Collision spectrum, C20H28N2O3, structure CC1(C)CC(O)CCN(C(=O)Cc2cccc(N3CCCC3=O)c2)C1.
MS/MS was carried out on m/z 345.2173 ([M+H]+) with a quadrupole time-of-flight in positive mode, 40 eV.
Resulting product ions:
84.081:6 C5H10N+
98.097:2 C6H12N+
109.102:7 C8H13+
126.128:83 C8H16N+
144.139:12 C8H18NO+
146.097:8 C10H12N+
174.092:100 C11H12NO+
186.093:2 C12H12NO+
202.087:14 C12H12NO2+
214.087:4 C13H12NO2+
215.119:5 C13H15N2O+
231.114:5 C13H15N2O2+
327.208:3 C20H27N2O2+
Ion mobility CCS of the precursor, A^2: 184.9
